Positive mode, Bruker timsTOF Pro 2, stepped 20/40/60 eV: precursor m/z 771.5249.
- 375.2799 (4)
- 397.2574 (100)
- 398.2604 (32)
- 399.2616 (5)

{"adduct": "[2M+Na]+", "neutral_mass": "374.2682", "formula": "C21H34N4O2", "fragments": "397.2574 C21H34N4NaO2+"}
